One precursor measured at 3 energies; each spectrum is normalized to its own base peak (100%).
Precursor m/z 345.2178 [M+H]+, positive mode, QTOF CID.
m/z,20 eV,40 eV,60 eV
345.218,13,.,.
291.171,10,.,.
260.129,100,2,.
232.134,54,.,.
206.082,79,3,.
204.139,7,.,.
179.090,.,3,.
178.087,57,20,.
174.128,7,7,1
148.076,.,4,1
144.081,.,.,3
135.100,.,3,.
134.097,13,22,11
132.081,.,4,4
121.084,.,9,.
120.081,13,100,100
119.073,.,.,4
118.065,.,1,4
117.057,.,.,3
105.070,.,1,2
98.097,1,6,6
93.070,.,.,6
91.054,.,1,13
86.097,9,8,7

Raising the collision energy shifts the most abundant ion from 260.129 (C15H18NO3+) to 120.081 (C8H10N+).
Formula	C20H28N2O3
Smiles	C(=O)(CN(C(=O)COCC1CC1)c1ccc(C)cc1)N1CCCCC1
